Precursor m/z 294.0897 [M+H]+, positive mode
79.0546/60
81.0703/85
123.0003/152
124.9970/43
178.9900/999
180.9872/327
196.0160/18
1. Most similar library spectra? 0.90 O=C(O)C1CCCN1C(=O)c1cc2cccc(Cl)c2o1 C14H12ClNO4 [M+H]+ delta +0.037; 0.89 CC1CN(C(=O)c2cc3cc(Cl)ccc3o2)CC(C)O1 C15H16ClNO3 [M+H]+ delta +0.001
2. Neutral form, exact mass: 293.0819
3. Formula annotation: C15H16ClNO3
4. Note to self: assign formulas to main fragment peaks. 178.9900 C9H4ClO2+, 123.0003 C7H4Cl+, 81.0703 C6H9+
5. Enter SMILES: O=C(NCC(CO)C1CC1)c1oc2ccccc2c1Cl
6. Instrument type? Bruker timsTOF Pro 2
7. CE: 40 eV
8. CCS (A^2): 164.4
